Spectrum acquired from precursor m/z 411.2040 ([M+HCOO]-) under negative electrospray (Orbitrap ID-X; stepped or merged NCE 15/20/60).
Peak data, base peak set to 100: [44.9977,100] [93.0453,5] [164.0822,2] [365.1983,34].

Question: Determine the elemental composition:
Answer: C21H26N4O2
Question: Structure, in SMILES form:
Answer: N(Cc1cccc(C(=O)N2CCCCC2)c1)c1ccc(C(=O)NCC)cn1
